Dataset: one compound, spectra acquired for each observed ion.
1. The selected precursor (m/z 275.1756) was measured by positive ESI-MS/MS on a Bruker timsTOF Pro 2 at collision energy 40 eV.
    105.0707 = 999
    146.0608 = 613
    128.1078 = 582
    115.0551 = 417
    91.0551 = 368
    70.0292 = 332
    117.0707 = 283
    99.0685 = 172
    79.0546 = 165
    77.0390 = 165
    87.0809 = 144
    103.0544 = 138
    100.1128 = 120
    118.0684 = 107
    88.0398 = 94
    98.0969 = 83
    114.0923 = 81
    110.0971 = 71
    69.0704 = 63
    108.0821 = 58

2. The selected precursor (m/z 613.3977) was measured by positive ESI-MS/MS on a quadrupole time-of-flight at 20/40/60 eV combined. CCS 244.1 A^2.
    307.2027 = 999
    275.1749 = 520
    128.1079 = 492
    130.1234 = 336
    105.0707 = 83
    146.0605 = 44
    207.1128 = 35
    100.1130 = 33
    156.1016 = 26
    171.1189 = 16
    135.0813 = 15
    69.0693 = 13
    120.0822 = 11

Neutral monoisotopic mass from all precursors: 306.1945 from 275.1756 as [M+H-CH3OH]+, 306.1952 from 613.3977 as [2M+H]+.
{"formula": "C17H26N2O3", "fragments": "from the [2M+H]+ precursor, 307.2027 C17H27N2O3+, 275.1749 C16H23N2O2+, 130.1234 C7H16NO+, 128.1079 C7H14NO+, 105.0707 C8H9+", "smiles": "O=C(NCc1cccc(COC)c1)N1CCOC(C)(CC)C1"}
